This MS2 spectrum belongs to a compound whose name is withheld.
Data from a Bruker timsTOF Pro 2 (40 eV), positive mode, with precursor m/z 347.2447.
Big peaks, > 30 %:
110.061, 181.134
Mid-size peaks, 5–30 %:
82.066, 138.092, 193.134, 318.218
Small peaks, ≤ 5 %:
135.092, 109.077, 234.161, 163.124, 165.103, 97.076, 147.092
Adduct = [M+H]+
Formula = C19H30N4O2
Name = [(3,5-diethyl-1,2-oxazol-4-yl)methyl]({[(2R,3S)-2-(1-ethyl-1H-pyrazol-5-yl)oxan-3-yl]methyl})amine
Smiles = C1COC(c2ccnn2CC)C(CNCc2c(CC)noc2CC)C1
